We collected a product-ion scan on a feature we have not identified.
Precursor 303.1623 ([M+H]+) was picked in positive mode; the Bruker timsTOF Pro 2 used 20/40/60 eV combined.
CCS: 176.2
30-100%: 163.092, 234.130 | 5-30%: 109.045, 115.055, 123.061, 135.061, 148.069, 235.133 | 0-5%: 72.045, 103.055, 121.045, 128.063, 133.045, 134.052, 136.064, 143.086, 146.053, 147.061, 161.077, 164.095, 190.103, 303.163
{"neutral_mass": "302.1543", "precursor_ion": "C16H20FN4O+", "fragments": "234.130 C14H17FNO+; 163.092 C11H12F+; 148.069 C10H9F+; 135.061 C9H8F+; 133.045 C9H6F+; 123.061 C8H8F+; 115.055 C9H7+; 109.045 C7H6F+", "diagnostic_ions": "109.045 = fluorobenzyl", "formula": "C16H19FN4O", "rdbe": "9", "groups": "amide; benzene ring; aryl fluoride", "smiles": "CC1Cc2cc(F)ccc2C(C)N1C(=O)CCn1ccnn1"}
